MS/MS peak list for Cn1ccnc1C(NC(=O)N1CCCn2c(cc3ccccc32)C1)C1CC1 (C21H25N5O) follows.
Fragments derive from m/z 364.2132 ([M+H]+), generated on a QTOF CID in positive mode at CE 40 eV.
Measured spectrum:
- > 30 %: 135.092 [C8H11N2+]
- 5–30 %: 120.069 [C7H8N2+] 133.077 [C8H9N2+] 178.098 [C9H12N3O+]
- ≤ 5 %: 119.061 [C7H7N2+] 144.081 [C10H10N+]
CCS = 180.0
